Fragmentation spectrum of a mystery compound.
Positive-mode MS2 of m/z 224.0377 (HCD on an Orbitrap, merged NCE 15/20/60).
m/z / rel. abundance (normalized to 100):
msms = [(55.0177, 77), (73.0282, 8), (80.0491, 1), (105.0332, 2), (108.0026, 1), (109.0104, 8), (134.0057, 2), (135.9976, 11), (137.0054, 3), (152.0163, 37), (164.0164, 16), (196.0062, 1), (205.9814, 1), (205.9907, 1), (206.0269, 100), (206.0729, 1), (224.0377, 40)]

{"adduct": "[M+H]+", "formula": "C10H9NO3S", "smiles": "c12ccccc1sn(CCC(=O)O)c2=O"}
